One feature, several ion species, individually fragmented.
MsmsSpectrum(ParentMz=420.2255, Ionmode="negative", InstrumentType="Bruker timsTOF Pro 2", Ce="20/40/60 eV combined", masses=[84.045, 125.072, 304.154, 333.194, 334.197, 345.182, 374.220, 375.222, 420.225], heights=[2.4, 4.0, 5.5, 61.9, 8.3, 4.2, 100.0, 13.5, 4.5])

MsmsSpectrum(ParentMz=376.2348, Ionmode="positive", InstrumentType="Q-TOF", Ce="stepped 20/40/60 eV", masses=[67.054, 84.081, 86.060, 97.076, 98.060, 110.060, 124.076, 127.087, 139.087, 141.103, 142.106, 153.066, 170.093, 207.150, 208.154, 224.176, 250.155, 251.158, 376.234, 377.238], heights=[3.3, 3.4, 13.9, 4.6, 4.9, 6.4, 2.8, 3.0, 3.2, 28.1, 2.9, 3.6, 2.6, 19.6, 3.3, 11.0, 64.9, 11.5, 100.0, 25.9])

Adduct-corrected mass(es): 375.2273 from 420.2255 as [M+HCOO]-, 375.2275 from 376.2348 as [M+H]+.
Formula	C19H29N5O3
Fragments	from the [M+H]+ precursor, 250.155 C13H20N3O2+, 224.176 C12H22N3O+, 207.150 C12H19N2O+, 141.103 C7H13N2O+, 86.060 C4H8NO+
Smiles	C1(NC(=O)Nc2c(C)noc2CC)CCC(N2CCN3C(=O)CCC3C2)C1
